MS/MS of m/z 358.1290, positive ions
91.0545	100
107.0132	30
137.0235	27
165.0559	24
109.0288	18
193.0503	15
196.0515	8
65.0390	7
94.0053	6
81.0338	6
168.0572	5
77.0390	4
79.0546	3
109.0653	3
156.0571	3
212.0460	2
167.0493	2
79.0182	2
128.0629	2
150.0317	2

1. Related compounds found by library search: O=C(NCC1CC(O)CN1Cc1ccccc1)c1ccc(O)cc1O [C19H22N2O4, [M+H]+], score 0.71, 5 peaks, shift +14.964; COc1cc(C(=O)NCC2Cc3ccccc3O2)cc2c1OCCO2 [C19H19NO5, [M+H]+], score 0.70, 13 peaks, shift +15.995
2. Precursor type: [M+H]+
3. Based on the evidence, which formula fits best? C19H19NO6
4. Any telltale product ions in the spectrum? 91.0545 = benzyl/tropylium; 77.0390 = phenyl
5. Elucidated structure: COc1cc(C(=O)NCC(=O)OCc2ccccc2)cc2c1OCCO2
6. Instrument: Bruker timsTOF Pro 2
7. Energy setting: 60 eV
8. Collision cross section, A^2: 191.6
